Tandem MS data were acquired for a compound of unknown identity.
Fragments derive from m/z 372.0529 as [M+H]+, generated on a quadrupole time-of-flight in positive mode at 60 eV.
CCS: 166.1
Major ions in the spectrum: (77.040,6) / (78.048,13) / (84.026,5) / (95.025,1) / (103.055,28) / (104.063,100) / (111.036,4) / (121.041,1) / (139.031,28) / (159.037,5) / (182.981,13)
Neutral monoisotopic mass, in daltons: 371.0445. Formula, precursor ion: C15H17BrF2N3O+. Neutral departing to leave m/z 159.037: C9H12BrN. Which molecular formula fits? C15H16BrF2N3O. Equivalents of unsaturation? 8. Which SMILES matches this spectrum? CN(CCc1cccc(Br)c1)C(=O)c1ccnn1CC(F)F. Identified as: N-[2-(3-bromophenyl)ethyl]-1-(2,2-difluoroethyl)-N-methyl-1H-pyrazole-5-carboxamide.
